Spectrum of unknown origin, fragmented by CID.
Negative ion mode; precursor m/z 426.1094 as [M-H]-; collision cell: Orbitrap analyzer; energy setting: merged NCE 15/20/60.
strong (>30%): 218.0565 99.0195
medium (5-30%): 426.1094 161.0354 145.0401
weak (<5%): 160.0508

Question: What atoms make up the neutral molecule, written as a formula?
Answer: C24H17N3O5
Question: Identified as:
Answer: LtaS-IN-1
Question: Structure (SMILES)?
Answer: O=C(COC(=O)Cc1coc2ccc3ccccc3c12)Nc1nnc(-c2ccccc2)o1
